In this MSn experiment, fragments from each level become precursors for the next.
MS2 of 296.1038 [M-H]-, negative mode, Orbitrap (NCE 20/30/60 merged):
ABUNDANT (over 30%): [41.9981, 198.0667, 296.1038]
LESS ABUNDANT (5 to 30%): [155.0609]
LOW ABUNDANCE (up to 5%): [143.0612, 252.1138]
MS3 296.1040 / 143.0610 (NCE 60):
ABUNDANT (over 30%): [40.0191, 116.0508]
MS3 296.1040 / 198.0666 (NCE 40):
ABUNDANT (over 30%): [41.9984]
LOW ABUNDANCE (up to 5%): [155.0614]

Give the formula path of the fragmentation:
C16H14N3O3-, minus C7H7NO3 gives C9H7N2-
C16H14N3O3-, minus C5H6O2 gives C11H8N3O-
- Which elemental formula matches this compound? C16H15N3O3
- Annotation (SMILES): O=C(NCC1(C(=O)O)CC1)c1ccc(-c2ccccn2)nc1
